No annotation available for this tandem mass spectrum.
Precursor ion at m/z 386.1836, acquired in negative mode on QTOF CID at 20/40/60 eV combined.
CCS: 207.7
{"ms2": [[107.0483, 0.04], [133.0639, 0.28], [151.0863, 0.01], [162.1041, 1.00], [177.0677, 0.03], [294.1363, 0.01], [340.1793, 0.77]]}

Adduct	[M+HCOO]-
Formula	C18H23N5O2
Groups	aniline nitrogen; urea; pyridine; pyrrolidine
Smiles	CCOc1ncccc1CNC(=O)Nc1ccc(N2CCCC2)nc1
